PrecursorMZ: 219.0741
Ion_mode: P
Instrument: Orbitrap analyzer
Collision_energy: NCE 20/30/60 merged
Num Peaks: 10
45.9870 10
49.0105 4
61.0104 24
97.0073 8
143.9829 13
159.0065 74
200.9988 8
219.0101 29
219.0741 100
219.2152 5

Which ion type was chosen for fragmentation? [M+Na]+. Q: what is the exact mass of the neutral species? 196.0848. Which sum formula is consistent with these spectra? C9H12N2O3. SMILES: Cn1nc(C(=O)O)cc1C1CCCO1.
